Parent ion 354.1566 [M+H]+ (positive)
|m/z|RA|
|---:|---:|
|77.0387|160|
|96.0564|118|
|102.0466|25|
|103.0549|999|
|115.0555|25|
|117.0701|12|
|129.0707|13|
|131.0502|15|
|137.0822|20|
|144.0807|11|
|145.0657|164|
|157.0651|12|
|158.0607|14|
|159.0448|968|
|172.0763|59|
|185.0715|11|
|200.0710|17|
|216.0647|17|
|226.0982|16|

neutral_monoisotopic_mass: 353.1488
Molecular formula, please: C18H19N5O3
Can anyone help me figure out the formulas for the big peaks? 172.0763 C11H10NO+; 159.0448 C10H7O2+; 103.0549 C8H7+; 96.0564 C4H6N3+; 77.0387 C6H5+
Are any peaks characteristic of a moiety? 77.0387 = phenyl
Putative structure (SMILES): CNC(=O)C1Cn2c(C)nnc2CN1C(=O)c1cc2cccc(C)c2o1
MS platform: Bruker timsTOF Pro 2
Which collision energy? 60 eV
Collision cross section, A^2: 186.7
